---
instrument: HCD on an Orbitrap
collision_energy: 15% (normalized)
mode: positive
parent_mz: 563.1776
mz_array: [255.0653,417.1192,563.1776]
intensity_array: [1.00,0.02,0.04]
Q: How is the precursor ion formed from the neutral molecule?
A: [M+H]+
Q: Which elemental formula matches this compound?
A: C27H30O13
Q: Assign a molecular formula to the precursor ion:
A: C27H31O13+
Q: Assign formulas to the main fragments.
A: 255.0653 C15H11O4+
Q: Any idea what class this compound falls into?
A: Flavonoids / Flavonoid glycosides
Q: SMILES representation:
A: CC1OC(OC2C(Oc3cc(O)c4c(=O)cc(-c5ccccc5)oc4c3)OC(CO)C(O)C2O)C(O)C(O)C1O
